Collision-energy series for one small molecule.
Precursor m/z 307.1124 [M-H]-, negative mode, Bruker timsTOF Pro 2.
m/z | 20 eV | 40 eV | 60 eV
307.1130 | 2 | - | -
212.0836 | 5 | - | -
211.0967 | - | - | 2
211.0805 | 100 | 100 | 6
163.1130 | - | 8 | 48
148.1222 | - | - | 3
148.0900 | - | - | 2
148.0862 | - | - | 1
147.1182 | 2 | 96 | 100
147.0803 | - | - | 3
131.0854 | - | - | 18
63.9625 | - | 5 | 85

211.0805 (C11H15O2S-) dominates at low energy and 147.1182 (C11H15-) at high energy.
1. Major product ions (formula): 211.0805 C11H15O2S-; 147.1182 C11H15-; 131.0854 C10H11-; 63.9625 O2S-
2. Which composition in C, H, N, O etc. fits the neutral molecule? C15H20N2O3S
3. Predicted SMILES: Cc1ccc(C(C)(C)C)cc1S(=O)(=O)Nc1cnoc1C
